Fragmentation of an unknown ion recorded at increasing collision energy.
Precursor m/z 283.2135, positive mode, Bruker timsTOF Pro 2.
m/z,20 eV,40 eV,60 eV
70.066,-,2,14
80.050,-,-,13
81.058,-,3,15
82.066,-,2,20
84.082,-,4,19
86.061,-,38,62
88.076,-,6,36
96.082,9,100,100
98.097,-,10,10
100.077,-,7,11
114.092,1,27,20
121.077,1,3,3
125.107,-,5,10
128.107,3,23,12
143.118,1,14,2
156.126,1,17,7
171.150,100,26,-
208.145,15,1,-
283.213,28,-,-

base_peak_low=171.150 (C9H19N2O+); base_peak_high=96.082 (C6H10N+)
1. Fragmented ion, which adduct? [M+H]+
2. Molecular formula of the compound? C14H26N4O2
3. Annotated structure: CC(C)c1nnc(CN2CCC(N(C)CCO)C2C)o1
